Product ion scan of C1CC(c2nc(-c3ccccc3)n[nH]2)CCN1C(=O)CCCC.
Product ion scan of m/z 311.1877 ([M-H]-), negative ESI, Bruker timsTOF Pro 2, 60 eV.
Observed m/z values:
[157.0636,13]
[158.0728,4] [C9H8N3-]
[170.0721,100] [C10H8N3-]
[183.0799,35]
[196.0885,18] [C12H10N3-]
[197.0829,17] [C11H9N4-]
[198.1037,9] [C12H12N3-]
[210.1042,3] [C13H12N3-]
[225.1146,20] [C13H13N4-]
[227.1292,64] [C13H15N4-]
